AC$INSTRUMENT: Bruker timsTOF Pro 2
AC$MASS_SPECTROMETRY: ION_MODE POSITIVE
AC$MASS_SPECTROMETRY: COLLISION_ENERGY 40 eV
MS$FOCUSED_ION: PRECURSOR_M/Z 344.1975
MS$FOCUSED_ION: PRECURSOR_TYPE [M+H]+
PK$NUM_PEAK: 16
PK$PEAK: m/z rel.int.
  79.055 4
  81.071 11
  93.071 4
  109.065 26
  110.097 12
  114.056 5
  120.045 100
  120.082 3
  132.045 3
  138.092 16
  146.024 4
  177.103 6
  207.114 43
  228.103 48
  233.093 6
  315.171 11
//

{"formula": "C19H25N3O3", "groups": "amide; secondary amine; benzene ring; piperidine; morpholine", "smiles": "O=C(Nc1ccc(C(=O)N2CCOCC2)cc1)C1CC12CCNCC2"}
